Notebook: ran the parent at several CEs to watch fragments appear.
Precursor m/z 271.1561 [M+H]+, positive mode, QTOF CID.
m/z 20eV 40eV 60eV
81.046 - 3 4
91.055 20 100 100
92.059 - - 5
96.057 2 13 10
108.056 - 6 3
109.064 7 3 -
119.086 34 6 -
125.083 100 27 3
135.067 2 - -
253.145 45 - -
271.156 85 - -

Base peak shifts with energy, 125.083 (C5H9N4+) first, then 91.055 (C7H7+) at the top of the ramp.
{"formula": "C15H18N4O", "smiles": "c1ccc(C(CC)C(=O)NCc2nccc(N)n2)cc1", "name": "N-[(4-aminopyrimidin-2-yl)methyl]-2-phenylbutanamide"}
